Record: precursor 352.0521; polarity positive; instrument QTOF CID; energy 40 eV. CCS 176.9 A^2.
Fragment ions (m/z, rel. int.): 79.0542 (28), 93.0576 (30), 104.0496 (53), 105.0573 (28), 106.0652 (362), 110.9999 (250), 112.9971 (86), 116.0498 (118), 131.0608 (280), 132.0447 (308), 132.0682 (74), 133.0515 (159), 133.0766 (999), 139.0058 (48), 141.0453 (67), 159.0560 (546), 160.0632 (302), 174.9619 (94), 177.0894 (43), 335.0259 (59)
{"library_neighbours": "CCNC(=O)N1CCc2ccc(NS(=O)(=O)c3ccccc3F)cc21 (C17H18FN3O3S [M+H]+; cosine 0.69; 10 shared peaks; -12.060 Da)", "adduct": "[M+H]+", "candidate_formulas": "C15H14ClN3O3S (+1.1 ppm), C7H19Cl2N7OS2 (-6.1 ppm), C19H5F4N3 (+8.2 ppm); 124 CHNOPSFCl formulas within 10 ppm", "formula": "C15H14ClN3O3S", "fragments": "159.0560 C9H7N2O+, 133.0766 C8H9N2+, 132.0447 C8H6NO+, 131.0608 C8H7N2+, 106.0652 C7H8N+", "rdbe": "10", "smiles": "NC(=O)N1CCc2ccc(NS(=O)(=O)c3ccccc3Cl)cc21"}
